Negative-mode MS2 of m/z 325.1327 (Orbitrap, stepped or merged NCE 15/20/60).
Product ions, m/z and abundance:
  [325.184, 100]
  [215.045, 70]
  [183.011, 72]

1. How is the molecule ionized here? [M+Cl]-
2. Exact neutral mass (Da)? 290.1630
3. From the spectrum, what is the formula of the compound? C16H22N2O3
4. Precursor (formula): C16H22ClN2O3-
5. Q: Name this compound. Boc-d-tryptophanol
6. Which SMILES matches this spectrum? CC(C)(C)OC(=O)NC(CO)Cc1c[nH]c2ccccc12
